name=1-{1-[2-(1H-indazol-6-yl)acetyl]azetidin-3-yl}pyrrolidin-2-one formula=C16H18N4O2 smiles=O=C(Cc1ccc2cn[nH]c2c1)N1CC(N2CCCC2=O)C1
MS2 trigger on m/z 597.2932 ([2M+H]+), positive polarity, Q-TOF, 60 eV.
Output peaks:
98.0600 29
112.0761 14
124.0762 87
131.0606 28
141.1029 72
142.0868 100
159.0558 30
299.1510 9
